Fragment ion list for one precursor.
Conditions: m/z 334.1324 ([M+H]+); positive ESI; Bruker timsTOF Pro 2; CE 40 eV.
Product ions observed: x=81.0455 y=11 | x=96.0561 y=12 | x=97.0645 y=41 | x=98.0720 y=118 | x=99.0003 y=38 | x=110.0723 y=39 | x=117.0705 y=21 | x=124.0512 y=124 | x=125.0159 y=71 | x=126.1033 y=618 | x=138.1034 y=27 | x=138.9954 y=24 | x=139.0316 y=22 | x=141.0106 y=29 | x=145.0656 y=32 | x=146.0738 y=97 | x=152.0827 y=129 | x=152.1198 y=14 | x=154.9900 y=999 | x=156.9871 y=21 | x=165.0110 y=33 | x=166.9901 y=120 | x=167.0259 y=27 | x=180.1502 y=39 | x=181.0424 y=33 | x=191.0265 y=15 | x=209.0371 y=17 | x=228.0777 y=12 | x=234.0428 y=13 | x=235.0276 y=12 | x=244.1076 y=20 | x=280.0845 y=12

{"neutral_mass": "333.1244", "precursor_ion": "C17H21ClN3O2+", "fragments": "166.9901 C8H4ClO2+; 154.9900 C7H4ClO2+; 152.0827 C7H10N3O+; 126.1033 C6H12N3+; 124.0512 C5H6N3O+", "diagnostic_ions": "125.0159 = chlorobenzyl", "formula": "C17H20ClN3O2", "rdbe": "9", "groups": "amide; benzene ring; pyrazole; aryl chloride", "smiles": "CCn1ncc(C)c1NC(=O)c1c(Cl)cccc1OCC1CC1"}
